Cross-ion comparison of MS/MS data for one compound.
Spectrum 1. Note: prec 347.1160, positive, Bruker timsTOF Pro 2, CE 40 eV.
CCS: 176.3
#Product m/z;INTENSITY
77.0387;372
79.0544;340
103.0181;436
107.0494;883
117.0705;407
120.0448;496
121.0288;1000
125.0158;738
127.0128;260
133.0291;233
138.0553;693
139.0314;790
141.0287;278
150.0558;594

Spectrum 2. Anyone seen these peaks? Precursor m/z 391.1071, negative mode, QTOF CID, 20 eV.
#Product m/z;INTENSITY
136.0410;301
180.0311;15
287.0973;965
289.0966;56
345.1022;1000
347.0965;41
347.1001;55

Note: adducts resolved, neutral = 346.1087 from 347.1160 as [M+H]+; 346.1089 from 391.1071 as [M+HCOO]-.
{"formula": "C18H19ClN2O3", "fragments": "from the [M+H]+ precursor, 139.0314 C8H8Cl+; 138.0553 C7H8NO2+; 125.0158 C7H6Cl+; 121.0288 C7H5O2+; 107.0494 C7H7O+", "smiles": "NC(=O)c1ccc(OCC(=O)NCCCc2ccc(Cl)cc2)cc1"}
